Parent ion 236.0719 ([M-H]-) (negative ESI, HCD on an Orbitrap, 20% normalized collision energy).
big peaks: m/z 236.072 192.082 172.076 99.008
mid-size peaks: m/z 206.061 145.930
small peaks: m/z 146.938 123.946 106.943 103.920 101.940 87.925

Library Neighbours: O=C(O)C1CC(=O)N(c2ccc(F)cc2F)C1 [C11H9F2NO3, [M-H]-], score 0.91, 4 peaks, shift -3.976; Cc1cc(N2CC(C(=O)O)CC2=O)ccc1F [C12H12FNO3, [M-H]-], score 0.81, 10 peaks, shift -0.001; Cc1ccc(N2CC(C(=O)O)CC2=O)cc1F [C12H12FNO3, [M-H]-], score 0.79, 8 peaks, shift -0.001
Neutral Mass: 237.0801
Formula: C12H12FNO3
Fragments: 206.061 C11H9FNO2-; 192.082 C11H11FNO-; 172.076 C11H10NO-; 99.008 C4H3O3-
Neutral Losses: CH2O (formaldehyde) to 206.061; CO2 (carbon dioxide) to 192.082
Smiles: Cc1ccc(N2CC(C(=O)O)CC2=O)c(F)c1
